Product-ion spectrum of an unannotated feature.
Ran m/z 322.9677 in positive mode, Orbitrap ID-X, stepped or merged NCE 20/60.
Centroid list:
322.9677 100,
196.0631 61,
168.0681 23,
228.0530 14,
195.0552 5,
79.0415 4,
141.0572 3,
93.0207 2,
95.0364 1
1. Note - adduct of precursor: [M+H]+
2. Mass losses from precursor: I (an iodine radical) to 196.0631, HI (hydrogen iodide) to 195.0552
3. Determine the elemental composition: C12H7IN2O
4. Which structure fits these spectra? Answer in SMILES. Ic1ccc(-c2nc3ncccc3o2)cc1
